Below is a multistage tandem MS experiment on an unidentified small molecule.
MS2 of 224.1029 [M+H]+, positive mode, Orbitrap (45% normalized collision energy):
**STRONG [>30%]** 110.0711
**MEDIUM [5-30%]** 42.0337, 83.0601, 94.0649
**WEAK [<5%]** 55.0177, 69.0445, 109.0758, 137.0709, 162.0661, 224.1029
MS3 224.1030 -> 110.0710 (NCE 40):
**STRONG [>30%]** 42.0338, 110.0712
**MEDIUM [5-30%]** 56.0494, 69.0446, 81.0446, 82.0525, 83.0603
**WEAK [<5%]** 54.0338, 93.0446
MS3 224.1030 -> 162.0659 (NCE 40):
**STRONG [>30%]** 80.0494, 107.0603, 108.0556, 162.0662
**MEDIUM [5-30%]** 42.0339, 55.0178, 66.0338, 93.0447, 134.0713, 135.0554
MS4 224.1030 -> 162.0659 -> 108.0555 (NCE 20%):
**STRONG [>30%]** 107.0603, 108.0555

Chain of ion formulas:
C10H14N3O3+ -(C5H6O3)-> C5H8N3+
C10H14N3O3+ -(C2H6O2)-> C8H8N3O+ -(C3H2O)-> C5H6N3+
Q: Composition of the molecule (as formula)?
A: C10H13N3O3
Q: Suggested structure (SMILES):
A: Cn1cc(N2CC(C(=O)O)CCC2=O)cn1
Q: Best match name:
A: 1-(1-methyl-1H-pyrazol-4-yl)-6-oxopiperidine-3-carboxylic acid
